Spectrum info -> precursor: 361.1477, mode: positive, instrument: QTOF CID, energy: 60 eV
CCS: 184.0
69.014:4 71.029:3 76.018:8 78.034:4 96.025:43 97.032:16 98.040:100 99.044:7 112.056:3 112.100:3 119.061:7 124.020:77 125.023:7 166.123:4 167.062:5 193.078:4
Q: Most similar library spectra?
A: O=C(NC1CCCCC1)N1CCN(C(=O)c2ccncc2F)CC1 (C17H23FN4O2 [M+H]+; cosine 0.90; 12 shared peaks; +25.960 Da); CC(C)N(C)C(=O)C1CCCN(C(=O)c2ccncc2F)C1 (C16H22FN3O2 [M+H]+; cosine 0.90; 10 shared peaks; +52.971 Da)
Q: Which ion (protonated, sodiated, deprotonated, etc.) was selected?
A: [M+H]+
Q: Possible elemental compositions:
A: C10H20ClF3N8O (+1.0 ppm), C18H18F2N4O2 (+1.8 ppm), C12H23ClF2N4O4 (+7.9 ppm), C13H16F4N8 (-8.3 ppm), C16H17F5N4 (+8.6 ppm); 87 CHNOPSFCl formulas within 10 ppm
Q: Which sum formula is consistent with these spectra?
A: C18H18F2N4O2
Q: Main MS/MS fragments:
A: 124.020 C6H3FNO+; 98.040 C5H5FN+; 96.025 C5H3FN+
Q: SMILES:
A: CC1C(C)N(C(=O)c2ccncc2F)CCN1C(=O)c1ccncc1F
Q: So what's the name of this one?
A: 1,4-bis(3-fluoropyridine-4-carbonyl)-2,3-dimethylpiperazine
